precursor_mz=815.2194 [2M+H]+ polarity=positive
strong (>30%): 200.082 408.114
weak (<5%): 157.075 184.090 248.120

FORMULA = C20H17N5O3S
FRAGMENTS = 200.082 C11H10N3O+
RDBE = 15
NAME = N-[2-methyl-4-(pyrimidin-2-yloxy)phenyl]-1-phenyl-1H-pyrazole-4-sulfonamide
SMILES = Cc1cc(Oc2ncccn2)ccc1NS(=O)(=O)c1cnn(-c2ccccc2)c1
INSTRUMENT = Bruker timsTOF Pro 2
COLLISION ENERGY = 20/40/60 eV combined
CCS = 278.9
